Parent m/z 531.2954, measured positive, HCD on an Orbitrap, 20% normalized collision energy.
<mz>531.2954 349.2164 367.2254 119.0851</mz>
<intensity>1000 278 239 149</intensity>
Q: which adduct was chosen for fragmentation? [M+H]+. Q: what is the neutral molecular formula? C30H42O8. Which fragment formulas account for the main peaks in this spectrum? 367.2254 C24H31O3+, 349.2164 C24H29O2+, 119.0851 C9H11+. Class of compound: Steroids and steroid derivatives / Steroid lactones. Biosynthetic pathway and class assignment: Terpenoids; Steroids. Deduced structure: CC1OC(OC2C=C3CCC4C(CCC5(C)C(c6ccc(=O)oc6)CCC45O)C3(C)CC2)C(O)C(O)C1O. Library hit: proscillaridin. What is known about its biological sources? Drimia maritima, Drimia indica.
